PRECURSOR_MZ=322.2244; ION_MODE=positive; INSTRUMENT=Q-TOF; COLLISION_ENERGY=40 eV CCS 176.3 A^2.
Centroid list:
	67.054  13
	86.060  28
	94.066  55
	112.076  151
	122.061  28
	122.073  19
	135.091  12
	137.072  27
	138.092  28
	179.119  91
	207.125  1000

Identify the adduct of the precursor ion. [M+H]+
Looking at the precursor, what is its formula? C16H28N5O2+
Which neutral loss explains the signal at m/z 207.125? C6H13NO
Candidate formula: C16H27N5O2
What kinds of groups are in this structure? amide; tertiary amine; morpholine
Connectivity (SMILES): CN(CCN1CCOC(C)(C)C1)C(=O)C1CCc2[nH]nnc2C1
